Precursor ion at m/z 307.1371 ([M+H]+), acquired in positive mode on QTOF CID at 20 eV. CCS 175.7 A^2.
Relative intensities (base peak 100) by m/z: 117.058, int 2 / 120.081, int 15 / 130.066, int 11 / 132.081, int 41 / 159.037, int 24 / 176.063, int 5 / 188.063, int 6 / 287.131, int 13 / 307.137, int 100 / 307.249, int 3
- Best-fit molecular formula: C15H16F2N4O
- SMILES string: c1cncc(C2CC2CNC(=O)c2cc(C(F)F)n(C)n2)c1
